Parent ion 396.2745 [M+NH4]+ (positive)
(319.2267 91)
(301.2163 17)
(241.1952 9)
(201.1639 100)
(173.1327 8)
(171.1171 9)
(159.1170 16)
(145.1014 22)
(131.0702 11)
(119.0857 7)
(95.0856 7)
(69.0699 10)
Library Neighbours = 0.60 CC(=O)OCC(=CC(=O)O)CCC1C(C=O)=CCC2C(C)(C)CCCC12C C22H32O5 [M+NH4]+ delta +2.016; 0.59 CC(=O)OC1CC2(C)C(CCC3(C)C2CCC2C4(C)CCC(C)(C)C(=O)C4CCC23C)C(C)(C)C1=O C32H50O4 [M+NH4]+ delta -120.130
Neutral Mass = 378.2406
Candidate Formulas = C22H34O5 (+0.1 ppm), C16H27FN10 (+0.7 ppm), C13H28F2N10O (-2.3 ppm); 15 CHNOPSFCl formulas within 5 ppm
Formula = C22H34O5
Fragments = 319.2267 C20H31O3+, 301.2163 C20H29O2+, 201.1639 C15H21+, 159.1170 C12H15+, 145.1014 C11H13+
Np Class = Terpenoids / Diterpenoids
Smiles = CC(=O)OCC1=CCC2C(C)(C)CCCC2(C)C12CCC(C)(CC(=O)O)O2
Name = 17-Acetoxygrindelic acid
Instrument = Orbitrap ID-X
Collision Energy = merged NCE 15/20/60
